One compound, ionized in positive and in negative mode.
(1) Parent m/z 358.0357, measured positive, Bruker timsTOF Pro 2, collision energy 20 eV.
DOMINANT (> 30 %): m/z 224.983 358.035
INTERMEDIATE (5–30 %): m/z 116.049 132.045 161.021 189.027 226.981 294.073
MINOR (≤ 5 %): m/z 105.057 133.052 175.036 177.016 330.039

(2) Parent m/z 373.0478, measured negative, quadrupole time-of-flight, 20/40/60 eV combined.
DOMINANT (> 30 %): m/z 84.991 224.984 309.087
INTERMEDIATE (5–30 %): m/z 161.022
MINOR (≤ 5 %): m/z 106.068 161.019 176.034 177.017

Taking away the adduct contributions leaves 374.0550 from 358.0357 as [M+H-NH3]+, 374.0551 from 373.0478 as [M-H]-.
Question: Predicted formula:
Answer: C15H13F3N2O4S
Question: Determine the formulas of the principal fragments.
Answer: from the [M+H-NH3]+ precursor, 224.983 C7H4F3O3S+, 161.021 C7H4F3O+, 133.052 C8H7NO+, 132.045 C8H6NO+, 116.049 C8H6N+
Question: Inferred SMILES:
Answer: CN(c1ccccc1C(N)=O)S(=O)(=O)c1ccc(OC(F)(F)F)cc1
